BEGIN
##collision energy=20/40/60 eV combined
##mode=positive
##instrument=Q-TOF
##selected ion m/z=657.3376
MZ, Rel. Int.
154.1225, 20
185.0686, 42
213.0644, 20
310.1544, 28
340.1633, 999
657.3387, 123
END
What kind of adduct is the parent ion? [2M+Na]+
Neutral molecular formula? C17H23N3O3
Does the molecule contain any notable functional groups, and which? alcohol, tertiary amine, benzene ring
Molecule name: 4-({methyl[1-(5-phenyl-1,3,4-oxadiazol-2-yl)ethyl]amino}methyl)oxan-4-ol
Structure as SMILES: CC(c1nnc(-c2ccccc2)o1)N(C)CC1(O)CCOCC1
